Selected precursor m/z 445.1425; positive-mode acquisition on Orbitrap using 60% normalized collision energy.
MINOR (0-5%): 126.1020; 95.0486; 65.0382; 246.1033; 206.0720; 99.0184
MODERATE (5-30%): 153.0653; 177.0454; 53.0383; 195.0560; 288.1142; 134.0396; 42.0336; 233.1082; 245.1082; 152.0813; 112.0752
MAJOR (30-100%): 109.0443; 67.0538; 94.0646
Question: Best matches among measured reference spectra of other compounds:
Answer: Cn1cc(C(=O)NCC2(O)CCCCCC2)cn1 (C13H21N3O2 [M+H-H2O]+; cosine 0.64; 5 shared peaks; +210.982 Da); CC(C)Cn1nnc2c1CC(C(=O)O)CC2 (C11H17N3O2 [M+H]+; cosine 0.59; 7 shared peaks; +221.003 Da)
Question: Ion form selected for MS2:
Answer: [M+H]+
Question: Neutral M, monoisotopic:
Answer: 444.1364
Question: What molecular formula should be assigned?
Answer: C22H22ClFN4O3
Question: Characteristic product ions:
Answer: 109.0443 = fluorobenzyl
Question: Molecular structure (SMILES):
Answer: C1C(c2nnc(Cc3ccc(F)cc3)o2)CCCN1C(=O)Nc1cc(Cl)ccc1OC
